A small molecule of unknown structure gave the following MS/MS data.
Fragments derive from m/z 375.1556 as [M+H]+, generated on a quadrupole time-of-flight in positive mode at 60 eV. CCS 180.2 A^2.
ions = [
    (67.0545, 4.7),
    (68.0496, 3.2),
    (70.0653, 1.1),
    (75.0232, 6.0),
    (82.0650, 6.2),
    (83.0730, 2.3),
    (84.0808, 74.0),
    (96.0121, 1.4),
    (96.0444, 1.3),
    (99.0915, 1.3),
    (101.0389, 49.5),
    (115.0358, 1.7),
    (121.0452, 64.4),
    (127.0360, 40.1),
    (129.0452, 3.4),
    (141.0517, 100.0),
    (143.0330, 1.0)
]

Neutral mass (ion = [M+H]+): 375.1556 - 1.0073 = 374.1483 Da.
Elemental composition C17H24F2N2O3S (+2.0 ppm, RDBE 6), picked from 104 formulas within 10 ppm.
Annotated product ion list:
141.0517 C8H7F2+, loss of C9H18N2O3S
127.0360 C7H5F2+, loss of C10H20N2O3S
121.0452 C8H6F+, loss of C9H19FN2O3S
101.0389 C8H5+, loss of C9H20F2N2O3S
84.0808 C5H10N+, loss of C12H15F2NO3S; tetrahydropyridinium (piperidine type)
82.0650 C5H8N+, loss of C12H17F2NO3S
75.0232 C6H3+, loss of C11H22F2N2O3S
68.0496 C4H6N+, loss of C13H19F2NO3S
67.0545 C5H7+, loss of C12H18F2N2O3S
Each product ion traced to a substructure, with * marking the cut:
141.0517 *CCc1c(F)cccc1F
127.0360 *Cc1c(F)cccc1F
84.0808 *C1CCN(*)CC1
82.0650 *C1CCN(*)CC1
Conclusion: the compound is CCN(C1CCN(C(=O)CCc2c(F)cccc2F)CC1)S(C)(=O)=O, formula C17H24F2N2O3S.
